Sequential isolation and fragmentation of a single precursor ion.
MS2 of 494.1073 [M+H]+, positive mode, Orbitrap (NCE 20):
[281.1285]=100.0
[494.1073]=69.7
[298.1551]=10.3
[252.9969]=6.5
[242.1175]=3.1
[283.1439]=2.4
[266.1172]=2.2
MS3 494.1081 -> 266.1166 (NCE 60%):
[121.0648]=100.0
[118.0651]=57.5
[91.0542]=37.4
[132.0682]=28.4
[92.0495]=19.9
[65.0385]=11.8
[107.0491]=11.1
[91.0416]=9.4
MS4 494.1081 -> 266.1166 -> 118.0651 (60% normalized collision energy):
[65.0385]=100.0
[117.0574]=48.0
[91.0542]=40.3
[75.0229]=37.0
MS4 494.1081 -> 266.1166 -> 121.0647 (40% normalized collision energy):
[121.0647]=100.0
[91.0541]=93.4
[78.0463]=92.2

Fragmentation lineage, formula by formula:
C25H25BrN3O3+ -(C8H9BrN2O)-> C17H16NO2+ -(C9H8O2)-> C8H8N+
C25H25BrN3O3+ -(C8H9BrN2O)-> C17H16NO2+ -(C9H7NO)-> C8H9O+
- Based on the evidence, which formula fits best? C25H24BrN3O3
- Any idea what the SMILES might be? COc1ccc(CC(=O)Nc2ccc(C(C)=NNC(=O)Cc3ccc(Br)cc3)cc2)cc1
